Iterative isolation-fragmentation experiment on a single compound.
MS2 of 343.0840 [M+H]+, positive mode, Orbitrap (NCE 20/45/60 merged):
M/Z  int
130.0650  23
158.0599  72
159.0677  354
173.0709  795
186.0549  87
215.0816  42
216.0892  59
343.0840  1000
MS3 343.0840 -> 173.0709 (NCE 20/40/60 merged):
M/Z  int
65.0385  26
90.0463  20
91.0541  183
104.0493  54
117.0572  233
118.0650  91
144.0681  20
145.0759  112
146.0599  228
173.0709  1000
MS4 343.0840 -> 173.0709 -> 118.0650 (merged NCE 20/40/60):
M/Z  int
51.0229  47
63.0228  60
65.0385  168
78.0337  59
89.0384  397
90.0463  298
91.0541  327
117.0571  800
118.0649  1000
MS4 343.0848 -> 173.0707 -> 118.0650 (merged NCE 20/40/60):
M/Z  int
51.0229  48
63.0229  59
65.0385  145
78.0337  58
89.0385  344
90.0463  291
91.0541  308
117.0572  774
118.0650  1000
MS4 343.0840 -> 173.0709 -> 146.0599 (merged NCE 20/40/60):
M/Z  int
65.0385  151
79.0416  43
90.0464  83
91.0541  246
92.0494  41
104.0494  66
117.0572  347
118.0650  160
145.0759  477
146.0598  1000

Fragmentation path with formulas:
C18H16ClN2O3+ -(C8H7ClO2)-> C10H9N2O+ -(C2HNO)-> C8H8N+
C18H16ClN2O3+ -(C8H7ClO2)-> C10H9N2O+ -(C2HNO)-> C8H8N+
C18H16ClN2O3+ -(C8H7ClO2)-> C10H9N2O+ -(CHN)-> C9H8NO+
- What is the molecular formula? C18H15ClN2O3
- Canonical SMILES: O=C(COc1ccc(Cl)cc1)NCc1cncc(-c2ccco2)c1
